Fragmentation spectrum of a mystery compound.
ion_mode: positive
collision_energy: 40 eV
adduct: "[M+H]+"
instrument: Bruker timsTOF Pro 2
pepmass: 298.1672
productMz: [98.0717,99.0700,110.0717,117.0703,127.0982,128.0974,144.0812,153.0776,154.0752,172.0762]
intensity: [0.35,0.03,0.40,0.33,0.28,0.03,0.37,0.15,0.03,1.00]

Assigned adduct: [M+H]+. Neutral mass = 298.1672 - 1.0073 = 297.1599 Da.
How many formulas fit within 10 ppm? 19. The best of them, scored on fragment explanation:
C13H20FN5O2 -0.6 ppm, 63%
C8H21ClFN9 +2.3 ppm, 79%
C16H19N5O +3.2 ppm, 97%
C13H23N5OS -8.1 ppm, 63%
Top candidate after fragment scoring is C16H19N5O at +3.2 ppm with RDBE 10.
Fragment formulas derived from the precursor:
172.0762 C11H10NO+, loss of C5H10N4
144.0812 C10H10N+, loss of C6H10N4O
127.0982 C5H11N4+, loss of C11H9NO
110.0717 C5H8N3+, loss of C11H12N2O
98.0717 C4H8N3+, loss of C12H12N2O
Structural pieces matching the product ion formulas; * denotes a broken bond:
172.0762 *C(=O)c1cc2c(C)c(C)ccc2[nH]1
144.0812 *c1cc2c(C)c(C)ccc2[nH]1
127.0982 *NCc1nnc(C)n1C
110.0717 *Cc1nnc(C)n1C
Best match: N-[(4,5-dimethyl-4H-1,2,4-triazol-3-yl)methyl]-4,5-dimethyl-1H-indole-2-carboxamide (C16H19N5O), SMILES Cc1ccc2[nH]c(C(=O)NCc3nnc(C)n3C)cc2c1C
